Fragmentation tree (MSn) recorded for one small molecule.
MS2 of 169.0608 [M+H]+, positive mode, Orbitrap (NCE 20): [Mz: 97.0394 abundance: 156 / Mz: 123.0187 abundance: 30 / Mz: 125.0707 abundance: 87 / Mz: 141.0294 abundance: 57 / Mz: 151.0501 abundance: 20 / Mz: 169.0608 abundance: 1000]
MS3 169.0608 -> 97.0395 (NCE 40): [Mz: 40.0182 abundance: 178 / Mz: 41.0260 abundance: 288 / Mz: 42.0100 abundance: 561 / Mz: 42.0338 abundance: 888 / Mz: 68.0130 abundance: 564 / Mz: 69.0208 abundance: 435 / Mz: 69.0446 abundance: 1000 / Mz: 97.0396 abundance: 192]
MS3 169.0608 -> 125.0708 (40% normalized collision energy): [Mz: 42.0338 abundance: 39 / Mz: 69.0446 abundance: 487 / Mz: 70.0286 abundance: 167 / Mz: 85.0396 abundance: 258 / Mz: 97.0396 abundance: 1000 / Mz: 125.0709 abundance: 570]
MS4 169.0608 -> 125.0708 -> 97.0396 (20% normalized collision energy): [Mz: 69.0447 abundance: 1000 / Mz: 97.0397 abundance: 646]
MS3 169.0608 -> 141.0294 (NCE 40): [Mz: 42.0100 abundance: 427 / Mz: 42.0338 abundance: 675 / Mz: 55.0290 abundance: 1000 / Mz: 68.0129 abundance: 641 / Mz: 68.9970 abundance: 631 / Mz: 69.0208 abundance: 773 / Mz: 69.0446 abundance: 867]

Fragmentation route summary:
C7H9N2O3+ -(C3H4O2)-> C4H5N2O+
C7H9N2O3+ -(CO2)-> C6H9N2O+ -(C2H4)-> C4H5N2O+
C7H9N2O3+ -(C2H4)-> C5H5N2O3+
formula: C7H8N2O3
name: 6,7-DIHYDRO-5H-PYRAZOLO[5,1-B][1,3]OXAZINE-3-CARBOXYLIC ACID
smiles: O1CCCn2ncc(C(=O)O)c21
